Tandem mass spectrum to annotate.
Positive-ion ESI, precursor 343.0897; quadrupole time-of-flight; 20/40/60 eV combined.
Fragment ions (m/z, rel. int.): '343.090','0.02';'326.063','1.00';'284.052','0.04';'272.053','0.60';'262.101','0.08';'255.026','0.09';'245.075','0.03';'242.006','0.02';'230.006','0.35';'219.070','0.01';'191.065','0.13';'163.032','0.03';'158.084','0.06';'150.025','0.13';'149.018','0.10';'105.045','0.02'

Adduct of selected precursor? [M+H]+. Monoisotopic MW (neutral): 342.0820. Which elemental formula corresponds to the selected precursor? C13H19N4O3S2+. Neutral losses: H3N (ammonia) to 326.063. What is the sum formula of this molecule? C13H18N4O3S2. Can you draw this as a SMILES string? CCCn1c(SCCC(N)=O)nc2cc(S(N)(=O)=O)ccc21. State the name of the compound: 3-[(1-propyl-5-sulfamoyl-1H-1,3-benzodiazol-2-yl)sulfanyl]propanamide.
